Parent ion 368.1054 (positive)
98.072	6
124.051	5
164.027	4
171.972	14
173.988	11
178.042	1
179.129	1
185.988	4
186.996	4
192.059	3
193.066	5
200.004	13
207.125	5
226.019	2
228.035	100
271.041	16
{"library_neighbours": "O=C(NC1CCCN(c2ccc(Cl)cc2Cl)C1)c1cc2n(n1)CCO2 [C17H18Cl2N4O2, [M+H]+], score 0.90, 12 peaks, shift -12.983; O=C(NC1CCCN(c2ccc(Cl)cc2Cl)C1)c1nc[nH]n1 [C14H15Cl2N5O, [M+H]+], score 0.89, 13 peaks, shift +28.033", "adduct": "[M+H]+", "candidate_formulas": "C16H19Cl2N5O (+4.0 ppm), C14H23ClFN3OS2 (+7.1 ppm), C13H25Cl2F2NO2S (+8.2 ppm); 122 CHNOPSFCl formulas within 10 ppm", "formula": "C16H19Cl2N5O", "fragments": "271.041 C12H13Cl2N2O+, 228.035 C11H12Cl2N+, 207.125 C10H15N4O+, 200.004 C9H8Cl2N+, 173.988 C7H6Cl2N+, 171.972 C7H4Cl2N+, 124.051 C5H6N3O+, 98.072 C4H8N3+", "smiles": "C1(NC(=O)c2nc(C)nn2C)CCCN(c2ccc(Cl)cc2Cl)C1", "instrument": "Bruker timsTOF Pro 2", "collision_energy": "40 eV"}
